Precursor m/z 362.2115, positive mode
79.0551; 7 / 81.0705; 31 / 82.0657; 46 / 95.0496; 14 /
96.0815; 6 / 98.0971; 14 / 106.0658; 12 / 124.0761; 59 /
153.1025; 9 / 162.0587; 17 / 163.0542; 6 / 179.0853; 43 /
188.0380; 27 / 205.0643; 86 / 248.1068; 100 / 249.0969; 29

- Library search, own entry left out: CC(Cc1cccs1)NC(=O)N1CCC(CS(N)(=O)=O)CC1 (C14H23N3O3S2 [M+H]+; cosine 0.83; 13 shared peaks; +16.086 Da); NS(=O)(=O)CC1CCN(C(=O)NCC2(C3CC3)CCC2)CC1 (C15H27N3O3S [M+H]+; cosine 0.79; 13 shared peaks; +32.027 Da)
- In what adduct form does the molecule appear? [M+H]+
- How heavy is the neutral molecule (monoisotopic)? 361.2035
- Suggest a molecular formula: C16H31N3O4S
- Top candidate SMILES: NS(=O)(=O)CC1CCN(C(=O)NCCOC2CCCCCC2)CC1
- Identified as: N-[2-(cycloheptyloxy)ethyl]-4-(sulfamoylmethyl)piperidine-1-carboxamide
- MS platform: Bruker timsTOF Pro 2
- CE: 40 eV
- CCS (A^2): 189.8
